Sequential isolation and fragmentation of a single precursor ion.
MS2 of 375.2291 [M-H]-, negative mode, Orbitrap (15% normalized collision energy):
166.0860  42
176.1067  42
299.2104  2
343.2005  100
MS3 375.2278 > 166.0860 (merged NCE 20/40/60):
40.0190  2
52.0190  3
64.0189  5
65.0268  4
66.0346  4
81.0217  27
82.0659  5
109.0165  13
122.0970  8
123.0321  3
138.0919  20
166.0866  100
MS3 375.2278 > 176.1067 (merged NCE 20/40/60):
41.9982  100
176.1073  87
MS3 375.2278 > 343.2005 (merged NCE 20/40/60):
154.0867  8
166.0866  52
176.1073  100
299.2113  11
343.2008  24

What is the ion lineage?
C21H31N2O4- -(CH4O)-> C20H27N2O3-
Formula	C21H32N2O4
Smiles	COC(=O)C(CC(C)C)NC(=O)CCNC(=O)c1ccc(C(C)(C)C)cc1
